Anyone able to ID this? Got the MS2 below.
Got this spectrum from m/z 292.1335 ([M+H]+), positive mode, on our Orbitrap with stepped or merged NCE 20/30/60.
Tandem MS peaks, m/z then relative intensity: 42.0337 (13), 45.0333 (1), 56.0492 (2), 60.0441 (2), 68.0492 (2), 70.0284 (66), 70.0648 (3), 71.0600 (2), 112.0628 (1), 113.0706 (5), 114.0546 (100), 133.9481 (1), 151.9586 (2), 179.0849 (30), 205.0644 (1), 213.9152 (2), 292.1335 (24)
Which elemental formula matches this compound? C11H21N3O4S
Top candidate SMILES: CCS(=O)(=O)N1CCN(C(=O)N2CCOCC2)CC1
Molecule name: 4-[4-(ethanesulfonyl)piperazine-1-carbonyl]morpholine
